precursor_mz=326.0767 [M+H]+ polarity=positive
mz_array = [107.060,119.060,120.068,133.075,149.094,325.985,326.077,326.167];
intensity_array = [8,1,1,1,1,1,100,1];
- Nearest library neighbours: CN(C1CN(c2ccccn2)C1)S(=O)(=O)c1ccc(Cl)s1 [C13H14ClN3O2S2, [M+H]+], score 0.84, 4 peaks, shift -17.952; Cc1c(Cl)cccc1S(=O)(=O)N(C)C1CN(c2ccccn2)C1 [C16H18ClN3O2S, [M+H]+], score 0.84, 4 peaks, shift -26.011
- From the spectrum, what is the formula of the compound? C14H13F2N3O2S
- Detected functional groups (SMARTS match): sulfonamide; benzene ring; pyridine; aryl fluoride
- Candidate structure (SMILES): O=S(=O)(NC1CN(c2ccccn2)C1)c1cc(F)cc(F)c1
- What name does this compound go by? 3,5-difluoro-N-[1-(pyridin-2-yl)azetidin-3-yl]benzene-1-sulfonamide
- Instrument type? Orbitrap ID-X
- Energy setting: NCE 20
